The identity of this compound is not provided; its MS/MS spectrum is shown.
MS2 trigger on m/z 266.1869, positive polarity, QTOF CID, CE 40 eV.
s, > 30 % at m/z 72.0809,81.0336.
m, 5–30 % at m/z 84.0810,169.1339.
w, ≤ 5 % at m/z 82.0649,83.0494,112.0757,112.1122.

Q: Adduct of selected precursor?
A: [M+H]+
Q: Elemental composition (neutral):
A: C14H23N3O2
Q: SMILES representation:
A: C1C(CN(C)CC)CCN1C(=O)NCc1ccco1
